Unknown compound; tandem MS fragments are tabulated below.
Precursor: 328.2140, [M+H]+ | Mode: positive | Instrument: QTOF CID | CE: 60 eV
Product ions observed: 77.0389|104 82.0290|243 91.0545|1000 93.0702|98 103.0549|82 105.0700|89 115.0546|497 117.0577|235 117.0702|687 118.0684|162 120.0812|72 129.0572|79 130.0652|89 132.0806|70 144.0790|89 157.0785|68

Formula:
C18H25N5O
Structure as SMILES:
CC1CCN(Cc2ccc(CNC(=O)c3cnnn3C)cc2)CC1
State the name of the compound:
1-methyl-N-({4-[(4-methylpiperidin-1-yl)methyl]phenyl}methyl)-1H-1,2,3-triazole-5-carboxamide
